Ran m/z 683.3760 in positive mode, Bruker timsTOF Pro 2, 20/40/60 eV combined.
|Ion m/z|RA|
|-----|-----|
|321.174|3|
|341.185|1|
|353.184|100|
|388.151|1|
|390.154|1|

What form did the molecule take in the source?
[2M+Na]+
Formula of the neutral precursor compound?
C19H26N2O3
Precursor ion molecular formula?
C38H52N4NaO6+
